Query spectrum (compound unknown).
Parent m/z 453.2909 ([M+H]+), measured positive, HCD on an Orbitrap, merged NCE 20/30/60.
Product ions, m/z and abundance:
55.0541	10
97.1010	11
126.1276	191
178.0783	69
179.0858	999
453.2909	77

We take [M+H]+, so the intact neutral weighs 453.2909 - 1.0073 = 452.2836 Da.
There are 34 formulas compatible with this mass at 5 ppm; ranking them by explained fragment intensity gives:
C28H37FN2O2 -0.6 ppm, 100%
C31H36N2O +1.9 ppm, 100%
C29H41O2P -1.8 ppm, 85%
C30H41ClO -2.1 ppm, 85%
Rather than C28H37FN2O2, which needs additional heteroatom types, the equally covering C31H36N2O is selected (+1.9 ppm, RDBE 15).
So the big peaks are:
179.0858 C14H11+, loss of C17H26N2O
178.0783 C14H10+, loss of C17H27N2O
126.1276 C8H16N+, loss of C23H21NO
These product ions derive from Cc1cc(C)c(NC(=O)N(Cc2ccc3c(c2)Cc2ccccc2-3)C2CCCCCC2)c(C)c1, molecular formula C31H36N2O.
Classification: Benzenoids / Fluorenes
